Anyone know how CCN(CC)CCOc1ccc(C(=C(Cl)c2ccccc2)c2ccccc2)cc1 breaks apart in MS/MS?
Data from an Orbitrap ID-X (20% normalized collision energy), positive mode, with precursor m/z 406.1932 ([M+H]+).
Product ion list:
    (100.112,46) <C6H14N+>
    (297.127,2) <C22H17O+>
    (406.193,100) <C26H29ClNO+>
